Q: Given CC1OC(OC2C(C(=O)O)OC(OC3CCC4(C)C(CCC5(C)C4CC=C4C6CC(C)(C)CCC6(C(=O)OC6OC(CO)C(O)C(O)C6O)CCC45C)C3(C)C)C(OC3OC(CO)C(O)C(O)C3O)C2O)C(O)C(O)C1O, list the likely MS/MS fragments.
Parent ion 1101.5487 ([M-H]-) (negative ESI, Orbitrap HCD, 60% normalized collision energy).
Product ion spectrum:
30-100%: 71.0135 / 75.0084 / 85.0291 / 95.0134 / 99.0084 / 113.0242.
